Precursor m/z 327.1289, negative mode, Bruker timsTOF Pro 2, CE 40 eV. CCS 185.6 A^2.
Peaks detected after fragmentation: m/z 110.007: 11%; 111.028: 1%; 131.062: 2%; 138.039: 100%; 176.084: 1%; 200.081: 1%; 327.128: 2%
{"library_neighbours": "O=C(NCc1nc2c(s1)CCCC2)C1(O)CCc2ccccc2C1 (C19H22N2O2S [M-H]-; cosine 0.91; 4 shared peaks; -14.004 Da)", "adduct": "[M-H]-", "neutral_mass": "328.1358", "formula": "C17H20N4OS", "smiles": "O=C(NCc1nc2c(s1)CCCC2)C1CCc2ncncc2C1"}
